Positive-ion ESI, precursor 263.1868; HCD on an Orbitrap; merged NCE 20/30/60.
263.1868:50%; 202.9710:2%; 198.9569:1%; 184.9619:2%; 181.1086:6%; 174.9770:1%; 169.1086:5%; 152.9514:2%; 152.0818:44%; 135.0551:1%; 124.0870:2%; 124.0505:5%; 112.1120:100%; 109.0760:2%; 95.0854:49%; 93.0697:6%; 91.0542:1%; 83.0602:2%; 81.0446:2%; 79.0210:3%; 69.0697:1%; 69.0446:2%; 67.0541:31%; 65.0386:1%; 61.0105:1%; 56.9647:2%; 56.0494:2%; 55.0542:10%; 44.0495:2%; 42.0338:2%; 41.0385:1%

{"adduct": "[M+H-H2O]+", "candidate_formulas": "C14H24N4O2 (+0.6 ppm), C11H25FN4O3 (-3.5 ppm), C9H25ClN8 (+3.6 ppm)", "formula": "C14H24N4O2", "fragments": "152.0818 C7H10N3O+; 112.1120 C7H14N+; 95.0854 C7H11+", "groups": "alcohol; urea; pyrazole", "smiles": "CCc1nn(C)cc1NC(=O)NCC1(O)CCCCC1"}
